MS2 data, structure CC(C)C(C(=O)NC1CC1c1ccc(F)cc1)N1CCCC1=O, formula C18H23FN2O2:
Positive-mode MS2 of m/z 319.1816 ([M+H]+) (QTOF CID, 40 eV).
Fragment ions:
```
72.081/2
86.060/14
98.061/8
140.108/100
```
